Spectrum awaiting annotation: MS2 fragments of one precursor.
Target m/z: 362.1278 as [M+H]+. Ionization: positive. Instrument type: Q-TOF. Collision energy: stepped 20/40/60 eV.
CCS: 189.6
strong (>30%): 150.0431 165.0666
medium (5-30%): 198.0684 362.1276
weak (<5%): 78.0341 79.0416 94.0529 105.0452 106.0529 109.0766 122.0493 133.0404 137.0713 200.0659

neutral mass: 361.1193
precursor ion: C18H21ClN3O3+
fragments: 198.0684 C10H13ClNO+; 165.0666 C8H9N2O2+; 105.0452 C6H5N2+
formula: C18H20ClN3O3
rdbe: 10
groups: methoxy; urea; benzene ring; pyridine; morpholine; aryl chloride
smiles: COc1ncc(C)cc1NC(=O)N1CCOC(c2ccc(Cl)cc2)C1
